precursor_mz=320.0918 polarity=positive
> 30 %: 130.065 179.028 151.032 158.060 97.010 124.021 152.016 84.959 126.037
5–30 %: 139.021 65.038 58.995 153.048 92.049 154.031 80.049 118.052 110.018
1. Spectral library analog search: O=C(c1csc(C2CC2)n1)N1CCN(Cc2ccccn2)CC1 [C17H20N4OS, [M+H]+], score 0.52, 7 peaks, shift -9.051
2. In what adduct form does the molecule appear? [M+H]+
3. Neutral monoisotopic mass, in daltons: 319.0851
4. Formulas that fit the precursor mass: C9H17ClF3N5S (0.0 ppm), C12H13N7O2S (-1.9 ppm), C13H19Cl2N3O2 (-2.8 ppm), C7H16F3N7S2 (-4.8 ppm), C12H15F6NS (+5.0 ppm); 34 CHNOPSFCl formulas within 5 ppm
5. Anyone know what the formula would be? C12H13N7O2S
6. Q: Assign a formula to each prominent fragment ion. 154.031 C7H8NOS+; 152.016 C7H6NOS+; 139.021 C7H7OS+; 126.037 C6H8NS+; 124.021 C6H6NS+
7. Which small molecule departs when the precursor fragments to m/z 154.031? C5H6N6O
8. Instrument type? Orbitrap ID-X
9. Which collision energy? NCE 60
